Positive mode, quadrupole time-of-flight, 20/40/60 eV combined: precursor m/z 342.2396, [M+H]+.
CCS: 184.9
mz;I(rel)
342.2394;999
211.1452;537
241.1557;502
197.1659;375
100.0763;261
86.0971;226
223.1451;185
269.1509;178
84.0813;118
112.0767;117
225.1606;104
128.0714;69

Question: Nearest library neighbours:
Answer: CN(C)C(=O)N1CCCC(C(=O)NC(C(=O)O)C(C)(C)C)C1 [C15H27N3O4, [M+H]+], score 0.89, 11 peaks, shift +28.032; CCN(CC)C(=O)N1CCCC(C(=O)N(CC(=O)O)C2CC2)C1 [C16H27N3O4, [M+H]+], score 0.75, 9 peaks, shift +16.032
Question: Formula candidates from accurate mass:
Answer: C14H32FN3O5 (-0.8 ppm), C17H31N3O4 (+2.5 ppm), C17H31F4NO (-5.4 ppm), C11H32N7O3P (+5.6 ppm), C17H32ClN5 (-6.7 ppm); 19 CHNOPSFCl formulas within 10 ppm
Question: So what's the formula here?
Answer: C17H31N3O4
Question: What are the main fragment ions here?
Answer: 269.1509 C13H21N2O4+, 241.1557 C12H21N2O3+, 223.1451 C12H19N2O2+, 211.1452 C11H19N2O2+, 197.1659 C11H21N2O+, 100.0763 C5H10NO+, 86.0971 C5H12N+, 84.0813 C5H10N+
Question: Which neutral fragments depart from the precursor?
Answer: C4H11N (diethylamine) to 269.1509
Question: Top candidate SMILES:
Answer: CCN(CC)C(=O)N1CCCC(C(=O)NC(C(=O)O)C(C)(C)C)C1
